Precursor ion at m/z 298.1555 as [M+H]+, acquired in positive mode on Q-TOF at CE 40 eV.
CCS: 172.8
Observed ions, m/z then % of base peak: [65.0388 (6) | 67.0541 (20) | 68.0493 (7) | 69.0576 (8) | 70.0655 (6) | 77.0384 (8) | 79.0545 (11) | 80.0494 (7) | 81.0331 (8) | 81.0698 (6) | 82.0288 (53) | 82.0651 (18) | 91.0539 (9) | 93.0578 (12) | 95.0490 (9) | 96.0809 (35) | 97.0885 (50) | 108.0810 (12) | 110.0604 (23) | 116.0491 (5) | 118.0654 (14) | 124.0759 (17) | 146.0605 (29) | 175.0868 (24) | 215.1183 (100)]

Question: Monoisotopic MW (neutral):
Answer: 297.1477
Question: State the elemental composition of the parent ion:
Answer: C17H20N3O2+
Question: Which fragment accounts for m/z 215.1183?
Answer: C13H15N2O+
Question: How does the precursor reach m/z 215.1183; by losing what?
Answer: C4H5NO
Question: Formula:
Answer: C17H19N3O2
Question: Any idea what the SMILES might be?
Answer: Cc1cc(C2CCCN2CCOc2cccc(C#N)c2)on1
Question: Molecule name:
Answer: 3-{2-[2-(3-methyl-1,2-oxazol-5-yl)pyrrolidin-1-yl]ethoxy}benzonitrile
